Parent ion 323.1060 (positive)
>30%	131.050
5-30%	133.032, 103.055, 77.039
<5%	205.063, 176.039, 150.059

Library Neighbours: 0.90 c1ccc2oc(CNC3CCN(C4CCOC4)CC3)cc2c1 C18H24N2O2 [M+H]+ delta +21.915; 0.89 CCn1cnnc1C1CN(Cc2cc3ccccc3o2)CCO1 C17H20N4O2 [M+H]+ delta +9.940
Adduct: [M+H]+
Formula: C15H18N2O4S
Precursor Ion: C15H19N2O4S+
Fragments: 150.059 C5H12NO2S+; 133.032 C5H9O2S+; 131.050 C9H7O+; 103.055 C8H7+; 77.039 C6H5+
Smiles: O=C(NCc1cc2ccccc2o1)NCC1CCS(=O)(=O)C1
Instrument: Bruker timsTOF Pro 2
Collision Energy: 20/40/60 eV combined
Ccs: 172.3
